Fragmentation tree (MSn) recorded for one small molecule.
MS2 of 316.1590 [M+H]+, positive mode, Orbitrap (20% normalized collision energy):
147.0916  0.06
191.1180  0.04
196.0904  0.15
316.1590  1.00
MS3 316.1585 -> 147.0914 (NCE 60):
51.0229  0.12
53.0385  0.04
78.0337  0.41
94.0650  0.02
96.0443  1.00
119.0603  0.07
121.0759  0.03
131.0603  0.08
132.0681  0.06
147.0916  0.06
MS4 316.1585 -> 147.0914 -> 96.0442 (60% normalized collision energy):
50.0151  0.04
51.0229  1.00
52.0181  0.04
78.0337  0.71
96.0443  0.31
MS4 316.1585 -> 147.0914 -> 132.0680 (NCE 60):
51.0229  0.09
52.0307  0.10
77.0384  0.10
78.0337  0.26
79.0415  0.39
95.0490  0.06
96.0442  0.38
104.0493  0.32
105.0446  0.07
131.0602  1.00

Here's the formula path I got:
C16H22N5S+ -(C7H11N3S)-> C9H11N2+ -(CH3)-> C8H8N2+
Formula: C16H21N5S
Smiles: c1ccc(N2CCN(c3nc(SC)nc(C)c3C)CC2)nc1
Name: 4,5-dimethyl-2-(methylsulfanyl)-6-[4-(pyridin-2-yl)piperazin-1-yl]pyrimidine
